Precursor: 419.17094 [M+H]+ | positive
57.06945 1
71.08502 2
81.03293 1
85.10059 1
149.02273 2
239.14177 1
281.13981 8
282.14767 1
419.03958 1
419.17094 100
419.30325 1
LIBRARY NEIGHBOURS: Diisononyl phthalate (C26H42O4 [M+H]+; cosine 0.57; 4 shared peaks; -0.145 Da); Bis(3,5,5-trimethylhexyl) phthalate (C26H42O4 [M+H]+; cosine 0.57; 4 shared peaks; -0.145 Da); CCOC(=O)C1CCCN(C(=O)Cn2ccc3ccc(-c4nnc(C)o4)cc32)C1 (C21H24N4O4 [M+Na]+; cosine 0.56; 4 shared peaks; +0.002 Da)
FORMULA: C23H22N4O4
FRAGMENTS: 281.13981 C16H17N4O+
RDBE: 15
SMILES: n1nc(N2CCCC2)ccc1-c1ccc(NC(=O)COc2ccc3c(c2)OCO3)cc1
INSTRUMENT: Orbitrap ID-X
COLLISION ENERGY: NCE 20
